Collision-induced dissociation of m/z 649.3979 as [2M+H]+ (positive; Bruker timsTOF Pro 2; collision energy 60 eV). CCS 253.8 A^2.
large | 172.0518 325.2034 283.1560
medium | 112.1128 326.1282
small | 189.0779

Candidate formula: C19H24N4O. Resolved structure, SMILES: C=CCC1N(C(=O)c2cccc(-n3cncn3)c2)CCCC1(C)C.
